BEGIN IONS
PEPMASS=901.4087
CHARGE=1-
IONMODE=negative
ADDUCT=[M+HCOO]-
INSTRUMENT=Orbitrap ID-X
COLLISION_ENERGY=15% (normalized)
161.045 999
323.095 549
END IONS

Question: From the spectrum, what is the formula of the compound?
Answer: C42H64O18
Question: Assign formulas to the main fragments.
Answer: 161.045 C6H9O5-
Question: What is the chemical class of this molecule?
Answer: Carbohydrates and carbohydrate conjugates
Question: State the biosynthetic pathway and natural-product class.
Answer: Terpenoids; Steroids
Question: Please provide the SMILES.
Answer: C=C1C(C2=CC(=O)OC2)CCC2(O)C1CC1C2CCC2CC(OC3OC(C)C(OC4OC(COC5OC(CO)C(O)C(O)C5O)C(O)C(O)C4O)C(OC)C3O)CCC21C
Question: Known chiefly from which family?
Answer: Apocynaceae
